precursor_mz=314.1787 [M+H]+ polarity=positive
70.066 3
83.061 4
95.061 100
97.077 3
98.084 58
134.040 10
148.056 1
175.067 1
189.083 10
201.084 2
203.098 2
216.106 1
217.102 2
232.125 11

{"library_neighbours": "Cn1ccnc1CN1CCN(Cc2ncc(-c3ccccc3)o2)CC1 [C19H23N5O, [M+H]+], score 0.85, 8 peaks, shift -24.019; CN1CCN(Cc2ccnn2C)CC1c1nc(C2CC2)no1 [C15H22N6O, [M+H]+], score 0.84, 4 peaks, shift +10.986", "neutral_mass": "313.1703", "formula": "C17H20FN5", "precursor_ion": "C17H21FN5+", "fragments": "232.125 C13H15FN3+; 98.084 C5H10N2+; 95.061 C5H7N2+", "smiles": "Cn1ccnc1CN1CCN(Cc2ccc(F)cc2C#N)CC1", "instrument": "Bruker timsTOF Pro 2", "collision_energy": "40 eV", "ccs": "170.8"}
